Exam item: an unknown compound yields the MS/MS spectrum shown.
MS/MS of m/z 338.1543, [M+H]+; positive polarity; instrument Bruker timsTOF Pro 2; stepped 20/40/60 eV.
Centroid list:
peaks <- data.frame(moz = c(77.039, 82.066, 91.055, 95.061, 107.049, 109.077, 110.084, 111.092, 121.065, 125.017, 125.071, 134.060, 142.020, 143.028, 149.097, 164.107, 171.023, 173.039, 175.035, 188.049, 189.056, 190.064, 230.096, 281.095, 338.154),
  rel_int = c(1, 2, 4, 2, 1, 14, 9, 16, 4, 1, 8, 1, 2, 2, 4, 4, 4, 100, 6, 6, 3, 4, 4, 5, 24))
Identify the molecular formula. C16H23N3O3S
Assigned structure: Cc1ccc(OCC(C)NS(=O)(=O)c2c(C)nn(C)c2C)cc1
